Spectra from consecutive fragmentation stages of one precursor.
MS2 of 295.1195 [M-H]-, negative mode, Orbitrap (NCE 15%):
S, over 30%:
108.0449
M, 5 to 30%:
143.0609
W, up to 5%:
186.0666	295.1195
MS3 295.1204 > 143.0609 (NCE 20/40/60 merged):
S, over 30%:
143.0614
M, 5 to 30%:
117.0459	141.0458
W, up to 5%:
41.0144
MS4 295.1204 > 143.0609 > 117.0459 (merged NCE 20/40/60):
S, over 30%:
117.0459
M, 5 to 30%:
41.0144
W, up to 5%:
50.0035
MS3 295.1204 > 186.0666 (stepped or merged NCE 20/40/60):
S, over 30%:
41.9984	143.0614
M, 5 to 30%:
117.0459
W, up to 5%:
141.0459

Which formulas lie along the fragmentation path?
C16H15N4O2- -(C7H8N2O2)-> C9H7N2- -(C2H2)-> C7H5N2-
C16H15N4O2- -(C6H7NO)-> C10H8N3O-
Q: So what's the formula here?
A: C16H16N4O2
Q: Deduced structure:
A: C1CC1c1cc(C(=O)NC(C)c2nc3ccccc3[nH]2)no1
